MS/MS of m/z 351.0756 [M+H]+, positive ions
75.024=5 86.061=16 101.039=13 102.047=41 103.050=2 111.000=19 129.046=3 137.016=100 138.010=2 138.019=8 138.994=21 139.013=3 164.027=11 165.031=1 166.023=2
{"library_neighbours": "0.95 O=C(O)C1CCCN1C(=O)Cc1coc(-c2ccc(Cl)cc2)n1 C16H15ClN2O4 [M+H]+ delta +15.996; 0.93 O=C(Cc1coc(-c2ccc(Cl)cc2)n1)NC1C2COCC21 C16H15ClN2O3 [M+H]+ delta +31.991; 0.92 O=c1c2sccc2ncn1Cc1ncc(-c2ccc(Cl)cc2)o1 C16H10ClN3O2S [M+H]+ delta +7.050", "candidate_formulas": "C9H13Cl2FN10 (-0.7 ppm), C11H18ClF3N2O3S (+1.3 ppm), C16H15ClN2O5 (+3.9 ppm), C10H22O9S2 (-6.3 ppm); 129 CHNOPSFCl formulas within 10 ppm", "formula": "C16H15ClN2O5", "smiles": "O=C(O)C1CN(C(=O)Cc2coc(-c3ccc(Cl)cc3)n2)CCO1", "name": "4-{2-[2-(4-chlorophenyl)-1,3-oxazol-4-yl]acetyl}morpholine-2-carboxylic acid", "instrument": "Bruker timsTOF Pro 2", "collision_energy": "60 eV", "ccs": "179.8"}
